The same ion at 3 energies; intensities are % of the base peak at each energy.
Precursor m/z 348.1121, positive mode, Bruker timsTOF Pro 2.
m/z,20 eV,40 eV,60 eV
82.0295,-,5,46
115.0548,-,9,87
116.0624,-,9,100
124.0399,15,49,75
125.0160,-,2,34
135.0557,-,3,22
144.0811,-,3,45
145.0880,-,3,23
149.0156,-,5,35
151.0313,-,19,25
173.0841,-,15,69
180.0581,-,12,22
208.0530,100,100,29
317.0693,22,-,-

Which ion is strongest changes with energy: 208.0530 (C11H11ClNO+) at the low end, 116.0624 (C9H8+) at the high end.
What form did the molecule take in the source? [M+H]+
Give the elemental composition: C17H18ClN3O3
Structure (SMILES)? Cc1nc(C(=O)NC2CC(=O)N(C)C2c2ccc(Cl)cc2)c(C)o1
